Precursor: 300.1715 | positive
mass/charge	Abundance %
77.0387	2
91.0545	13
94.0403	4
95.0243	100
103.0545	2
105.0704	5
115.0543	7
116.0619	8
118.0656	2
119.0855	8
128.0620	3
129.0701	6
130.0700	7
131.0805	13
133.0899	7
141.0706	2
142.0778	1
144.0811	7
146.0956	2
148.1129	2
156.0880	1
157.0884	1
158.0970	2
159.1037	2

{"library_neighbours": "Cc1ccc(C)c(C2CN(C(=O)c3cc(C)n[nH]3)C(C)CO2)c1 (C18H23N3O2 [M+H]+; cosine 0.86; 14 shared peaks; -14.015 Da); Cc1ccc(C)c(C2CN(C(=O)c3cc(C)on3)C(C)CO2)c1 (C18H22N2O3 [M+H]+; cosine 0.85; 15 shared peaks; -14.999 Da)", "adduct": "[M+H]+", "candidate_formulas": "C17H21N3O2 (+2.8 ppm), C16H26ClNO2 (-3.3 ppm), C11H23F2N3O4 (-4.8 ppm), C12H21F4N3O (+7.2 ppm); 21 CHNOPSFCl formulas within 10 ppm", "formula": "C17H21N3O2", "fragments": "144.0811 C10H10N+; 133.0899 C9H11N+; 129.0701 C10H9+; 119.0855 C9H11+; 116.0619 C9H8+; 115.0543 C9H7+; 95.0243 C4H3N2O+; 91.0545 C7H7+", "smiles": "Cc1ccc(C)c(C2CN(C(=O)c3cc[nH]n3)C(C)CO2)c1", "instrument": "Bruker timsTOF Pro 2", "collision_energy": "60 eV", "ccs": "173.0"}
